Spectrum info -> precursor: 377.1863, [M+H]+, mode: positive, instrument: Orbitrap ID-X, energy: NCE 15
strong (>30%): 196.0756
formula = C23H24N2O3
smiles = c12ccc(NCN3C(=O)C4CCC(C)(C3=O)C4(C)C)cc1oc1ccccc12
